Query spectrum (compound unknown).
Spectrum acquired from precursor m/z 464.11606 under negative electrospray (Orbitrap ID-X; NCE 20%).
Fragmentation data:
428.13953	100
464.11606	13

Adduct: [M+Cl]-
Fragments: 428.13953 C20H22N5O4S-
Neutral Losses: ClH (hydrogen chloride) to 428.13953
Formula: C20H23N5O4S
Rdbe: 12
Groups: amide; sulfonamide; benzene ring; piperidine; imidazole
Smiles: CCn1cnc(S(=O)(=O)N2CCC(C(=O)Nc3cccc(-c4ccno4)c3)CC2)c1
Name: 1-[(1-ETHYL-1H-IMIDAZOL-4-YL)SULFONYL]-N-[3-(1,2-OXAZOL-5-YL)PHENYL]PIPERIDINE-4-CARBOXAMIDE
